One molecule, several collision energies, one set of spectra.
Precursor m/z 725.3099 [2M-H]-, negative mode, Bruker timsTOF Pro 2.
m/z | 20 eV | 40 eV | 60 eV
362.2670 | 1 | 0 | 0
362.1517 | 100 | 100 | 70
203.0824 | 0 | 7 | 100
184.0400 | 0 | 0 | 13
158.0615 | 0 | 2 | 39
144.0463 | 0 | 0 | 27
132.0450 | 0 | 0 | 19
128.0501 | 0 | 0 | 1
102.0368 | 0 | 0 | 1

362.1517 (C21H20N3O3-) is most intense at low collision energy but is overtaken by 203.0824 (C11H11N2O2-) at high collision energy.
Fragments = 362.1517 C21H20N3O3-, 203.0824 C11H11N2O2-, 184.0400 C11H6NO2-, 158.0615 C10H8NO-, 144.0463 C9H6NO-, 132.0450 C8H6NO-
Formula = C21H21N3O3
Smiles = C(C(=O)Nc1cc(C(=O)NCC)ccc1C)n1ccc(=O)c2ccccc21
